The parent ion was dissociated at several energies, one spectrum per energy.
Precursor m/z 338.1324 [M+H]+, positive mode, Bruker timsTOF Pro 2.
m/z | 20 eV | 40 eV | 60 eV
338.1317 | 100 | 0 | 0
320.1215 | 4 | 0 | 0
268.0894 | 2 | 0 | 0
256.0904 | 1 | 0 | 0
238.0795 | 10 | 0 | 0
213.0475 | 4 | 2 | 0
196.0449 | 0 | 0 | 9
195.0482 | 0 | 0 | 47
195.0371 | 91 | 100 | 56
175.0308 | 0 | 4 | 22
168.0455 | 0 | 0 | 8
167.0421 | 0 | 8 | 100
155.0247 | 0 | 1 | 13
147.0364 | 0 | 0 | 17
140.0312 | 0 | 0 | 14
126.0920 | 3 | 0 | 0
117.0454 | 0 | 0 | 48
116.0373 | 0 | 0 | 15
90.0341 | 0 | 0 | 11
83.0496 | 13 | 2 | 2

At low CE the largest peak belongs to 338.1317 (C16H18F2N3O3+); by high CE, 167.0421 (C8H5F2N2+) is largest.
Fragments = 238.0795 C11H10F2N3O+, 195.0371 C9H5F2N2O+, 167.0421 C8H5F2N2+, 116.0373 C7H4N2+, 90.0341 C6H4N+, 83.0496 C5H7O+
Formula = C16H17F2N3O3
Smiles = O=C(c1cccc2[nH]c(C(F)F)nc12)N1CCOC2(CCOC2)C1
